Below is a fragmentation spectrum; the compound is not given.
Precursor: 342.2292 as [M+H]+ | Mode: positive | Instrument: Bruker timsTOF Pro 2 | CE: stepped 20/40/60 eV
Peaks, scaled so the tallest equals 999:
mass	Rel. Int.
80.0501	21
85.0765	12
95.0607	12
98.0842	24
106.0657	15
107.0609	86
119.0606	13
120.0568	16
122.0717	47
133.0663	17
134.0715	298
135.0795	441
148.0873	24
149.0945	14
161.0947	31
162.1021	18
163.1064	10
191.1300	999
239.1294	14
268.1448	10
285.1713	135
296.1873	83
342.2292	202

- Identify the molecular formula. C19H27N5O
- Annotation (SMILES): CN1CCN(c2ncc(CNc3ccc(COCC)cc3)cn2)CC1
